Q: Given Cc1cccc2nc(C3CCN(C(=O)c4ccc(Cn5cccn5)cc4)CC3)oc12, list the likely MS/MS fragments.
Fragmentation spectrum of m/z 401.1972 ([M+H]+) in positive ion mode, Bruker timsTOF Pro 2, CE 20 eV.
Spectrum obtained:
401.198(1.00)
333.160(0.91)
185.072(0.26)
215.119(0.24)
305.164(0.05)
119.050(0.02)
CCS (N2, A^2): 204.2
